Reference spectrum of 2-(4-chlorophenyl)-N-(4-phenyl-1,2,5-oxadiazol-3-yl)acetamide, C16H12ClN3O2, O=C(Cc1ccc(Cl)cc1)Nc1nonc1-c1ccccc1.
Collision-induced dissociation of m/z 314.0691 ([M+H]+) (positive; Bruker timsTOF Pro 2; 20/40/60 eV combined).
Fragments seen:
77.039; 38 "C6H5+"
89.039; 7 "C7H5+"
99.000; 3
103.042; 5 "C7H5N+"
105.034; 7
120.045; 34
125.016; 100 "C7H6Cl+"
162.067; 6 "C8H8N3O+"
195.033; 3
284.071; 8
314.069; 8 "C16H13ClN3O2+"
